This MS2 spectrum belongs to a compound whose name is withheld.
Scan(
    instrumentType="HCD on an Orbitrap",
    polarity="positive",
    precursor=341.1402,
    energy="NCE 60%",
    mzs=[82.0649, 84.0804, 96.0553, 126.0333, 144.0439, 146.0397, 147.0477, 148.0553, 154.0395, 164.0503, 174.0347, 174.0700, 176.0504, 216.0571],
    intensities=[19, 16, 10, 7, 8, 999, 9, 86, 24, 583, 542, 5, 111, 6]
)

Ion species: [M+H]+
What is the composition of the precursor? C18H18FN4O2+
Assigned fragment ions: 176.0504 C10H7FNO+, 174.0347 C10H5FNO+, 148.0553 C9H7FN+, 146.0397 C9H5FN+
Assigned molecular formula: C18H17FN4O2
What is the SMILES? Cc1nc(C2CCCCN2C(=O)c2cnc3ccc(F)cc3c2)no1
